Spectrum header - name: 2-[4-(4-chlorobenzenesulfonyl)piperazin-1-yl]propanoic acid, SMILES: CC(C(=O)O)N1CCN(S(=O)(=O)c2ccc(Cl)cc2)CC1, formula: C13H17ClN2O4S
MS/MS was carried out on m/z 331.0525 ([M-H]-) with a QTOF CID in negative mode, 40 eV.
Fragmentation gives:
strong (>30%): 174.962
medium (5-30%): 111.001 189.973 287.061
Ion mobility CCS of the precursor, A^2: 181.1
